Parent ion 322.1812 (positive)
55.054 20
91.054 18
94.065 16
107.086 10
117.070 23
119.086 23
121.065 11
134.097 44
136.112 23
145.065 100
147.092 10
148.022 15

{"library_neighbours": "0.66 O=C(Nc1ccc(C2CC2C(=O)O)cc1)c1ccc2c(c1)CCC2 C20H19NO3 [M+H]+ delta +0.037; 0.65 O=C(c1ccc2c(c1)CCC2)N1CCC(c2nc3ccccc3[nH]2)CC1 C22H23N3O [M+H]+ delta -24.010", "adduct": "[M+H]+", "candidate_formulas": "C15H29Cl2N3 (+0.2 ppm), C21H23NO2 (+3.3 ppm), C15H25F2NO4 (-3.9 ppm); 13 CHNOPSFCl formulas within 5 ppm", "formula": "C21H23NO2", "fragments": "145.065 C10H9O+, 134.097 C9H12N+, 117.070 C9H9+", "instrument": "Orbitrap ID-X", "collision_energy": "60% (normalized)"}
